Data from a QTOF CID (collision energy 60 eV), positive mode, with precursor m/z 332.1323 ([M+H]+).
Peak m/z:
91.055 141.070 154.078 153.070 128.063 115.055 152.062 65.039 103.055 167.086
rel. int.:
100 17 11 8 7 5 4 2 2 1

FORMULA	C18H21NO3S
SMILES	O=C(CS(=O)(=O)C1CC1)N1C2C=C(c3ccccc3)CC1CC2
